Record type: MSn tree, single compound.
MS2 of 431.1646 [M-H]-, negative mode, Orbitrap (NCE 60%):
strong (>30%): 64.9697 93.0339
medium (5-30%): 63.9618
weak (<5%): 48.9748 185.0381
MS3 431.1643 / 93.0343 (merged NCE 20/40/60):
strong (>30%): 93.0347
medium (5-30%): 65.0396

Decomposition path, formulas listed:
C22H27N2O5S-, minus C16H22N2O4S gives C6H5O-
{"formula": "C22H28N2O5S", "smiles": "COc1ccc(CCS(=O)(=O)NCC2CCN(C(=O)Oc3ccccc3)CC2)cc1"}
